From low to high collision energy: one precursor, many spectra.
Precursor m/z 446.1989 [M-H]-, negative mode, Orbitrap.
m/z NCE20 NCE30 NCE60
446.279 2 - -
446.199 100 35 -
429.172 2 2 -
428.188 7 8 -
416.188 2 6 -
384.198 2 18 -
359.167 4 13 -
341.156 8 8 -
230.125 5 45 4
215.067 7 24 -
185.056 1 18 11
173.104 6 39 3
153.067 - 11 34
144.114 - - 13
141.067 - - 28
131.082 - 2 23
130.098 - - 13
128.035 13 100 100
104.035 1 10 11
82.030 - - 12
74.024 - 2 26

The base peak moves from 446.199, C16H28N7O8-, at the lowest energy to 128.035, C5H6NO3-, at the highest.
1. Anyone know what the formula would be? C16H29N7O8
2. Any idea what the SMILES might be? N(C(=O)CNC(=O)C(N)CCCN=C(N)N)C(CCC(=O)O)C(=O)NC(CO)C(=O)O
3. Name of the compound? Arg-gly-glu-ser
